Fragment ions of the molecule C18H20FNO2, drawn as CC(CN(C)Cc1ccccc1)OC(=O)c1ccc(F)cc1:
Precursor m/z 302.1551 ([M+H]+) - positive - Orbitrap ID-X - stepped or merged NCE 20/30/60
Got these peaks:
mz: 44.0495; 72.0806; 91.0540; 119.0855; 123.0239; 162.1277; 181.0660; 302.1550
I(rel): 0.03; 0.04; 1.00; 0.07; 0.40; 0.54; 0.30; 0.33
assignment: C2H6N+; C4H10N+; C7H7+; C9H11+; C7H4FO+; C11H16N+; C10H10FO2+; C18H21FNO2+
